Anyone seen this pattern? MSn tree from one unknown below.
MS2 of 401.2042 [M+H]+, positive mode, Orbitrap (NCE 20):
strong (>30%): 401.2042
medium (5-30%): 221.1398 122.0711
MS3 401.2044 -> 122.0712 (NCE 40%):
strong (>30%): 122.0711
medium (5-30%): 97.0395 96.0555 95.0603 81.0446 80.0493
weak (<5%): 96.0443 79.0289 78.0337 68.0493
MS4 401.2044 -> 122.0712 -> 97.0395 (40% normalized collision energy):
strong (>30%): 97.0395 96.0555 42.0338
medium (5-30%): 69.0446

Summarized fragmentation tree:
C18H25N8O3+ -(C12H17N5O3)-> C6H8N3+
FORMULA	C18H24N8O3
SMILES	c1(=O)c2c(ncn2CC(O)CN2CCN(c3ncccn3)CC2)n(C)c(=O)n1C
